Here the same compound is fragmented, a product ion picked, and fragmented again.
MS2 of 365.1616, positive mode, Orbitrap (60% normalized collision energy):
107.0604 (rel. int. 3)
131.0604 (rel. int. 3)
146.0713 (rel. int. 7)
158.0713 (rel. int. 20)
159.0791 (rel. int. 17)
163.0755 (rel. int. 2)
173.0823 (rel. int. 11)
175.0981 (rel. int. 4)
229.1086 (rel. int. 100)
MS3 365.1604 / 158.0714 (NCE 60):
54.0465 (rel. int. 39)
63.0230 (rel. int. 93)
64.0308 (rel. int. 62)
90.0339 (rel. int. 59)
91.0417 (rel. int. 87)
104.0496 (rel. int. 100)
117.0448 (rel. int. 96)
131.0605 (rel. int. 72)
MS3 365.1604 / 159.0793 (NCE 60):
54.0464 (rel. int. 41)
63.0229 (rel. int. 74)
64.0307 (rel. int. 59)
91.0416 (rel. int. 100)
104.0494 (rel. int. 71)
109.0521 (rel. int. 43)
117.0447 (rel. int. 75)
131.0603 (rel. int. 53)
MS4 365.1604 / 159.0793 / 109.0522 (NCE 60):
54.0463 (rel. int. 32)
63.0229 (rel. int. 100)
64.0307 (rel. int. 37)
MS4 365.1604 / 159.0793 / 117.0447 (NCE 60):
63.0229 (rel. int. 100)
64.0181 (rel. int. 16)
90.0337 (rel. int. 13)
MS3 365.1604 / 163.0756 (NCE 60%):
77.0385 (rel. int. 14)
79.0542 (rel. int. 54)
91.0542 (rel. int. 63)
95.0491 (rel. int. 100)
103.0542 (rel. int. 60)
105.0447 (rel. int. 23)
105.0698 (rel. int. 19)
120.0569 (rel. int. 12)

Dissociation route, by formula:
C20H21N4O3+, minus C11H13NO3 gives C9H8N3+
C20H21N4O3+, minus C11H12NO3 gives C9H9N3+, minus C2H4N gives C7H5N2+
C20H21N4O3+, minus C10H10N4O gives C10H11O2+
{"adduct": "[M+H]+", "formula": "C20H20N4O3", "smiles": "COc1ccc2c(c1)CC(C(=O)NCc1ccnc(-n3ccnc3)c1)CO2"}
